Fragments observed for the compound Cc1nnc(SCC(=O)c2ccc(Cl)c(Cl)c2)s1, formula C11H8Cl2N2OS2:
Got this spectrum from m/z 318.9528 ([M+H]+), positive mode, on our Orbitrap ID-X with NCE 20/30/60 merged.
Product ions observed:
{318.953 : 77 <C11H9Cl2N2OS2+> | 198.995 : 6 | 183.974 : 20 | 180.984 : 31 | 172.956 : 100 <C7H3Cl2O+> | 162.973 : 15 | 158.976 : 45 <C7H5Cl2+> | 102.970 : 10 | 101.017 : 18 <C3H5N2S+> | 84.959 : 46 | 79.021 : 6}
